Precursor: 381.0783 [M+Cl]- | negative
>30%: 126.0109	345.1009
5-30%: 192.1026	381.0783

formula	C18H19ClN2O3
smiles	O=C(Nc1ccc(Cl)cc1)Nc1cccc(OCC2CCCO2)c1
instrument	Orbitrap ID-X
collision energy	NCE 20%
